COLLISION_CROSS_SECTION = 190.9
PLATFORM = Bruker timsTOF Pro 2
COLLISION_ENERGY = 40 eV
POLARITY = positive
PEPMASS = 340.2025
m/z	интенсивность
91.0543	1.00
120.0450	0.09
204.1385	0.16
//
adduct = [M+H]+
neutral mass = 339.1947
candidate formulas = C20H25N3O2 (+1.6 ppm), C18H30NO3P (-3.3 ppm), C13H30FN5S2 (+7.5 ppm); 29 CHNOPSFCl formulas within 10 ppm
formula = C20H25N3O2
fragments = 204.1385 C13H18NO+; 120.0450 C7H6NO+; 91.0543 C7H7+
diagnostic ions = 91.0543 = benzyl/tropylium
groups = amide, alcohol, tertiary amine, benzene ring, pyridine, piperidine
smiles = Cc1cncc(C(=O)NC2CN(Cc3ccccc3)CCC2CO)c1
name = N-[1-benzyl-4-(hydroxymethyl)piperidin-3-yl]-5-methylpyridine-3-carboxamide
